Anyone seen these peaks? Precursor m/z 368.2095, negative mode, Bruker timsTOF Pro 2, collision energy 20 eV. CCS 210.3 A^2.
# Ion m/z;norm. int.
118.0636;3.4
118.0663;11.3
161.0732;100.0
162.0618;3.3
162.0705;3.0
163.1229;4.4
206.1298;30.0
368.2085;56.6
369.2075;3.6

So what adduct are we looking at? [M-H]-
Candidate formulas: C20H27N5O2 (+0.8 ppm), C15H28ClN9 (+3.1 ppm), C19H32ClN3O2 (-4.1 ppm), C13H32FN7S2 (+6.3 ppm); 33 CHNOPSFCl formulas within 10 ppm
Molecular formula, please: C20H27N5O2
Structure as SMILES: CC(NC(=O)c1cc(C2CC2)nn1C(C)(C)C)c1ccc(NC(N)=O)cc1
Exam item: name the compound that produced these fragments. 1-tert-butyl-N-{1-[4-(carbamoylamino)phenyl]ethyl}-3-cyclopropyl-1H-pyrazole-5-carboxamide
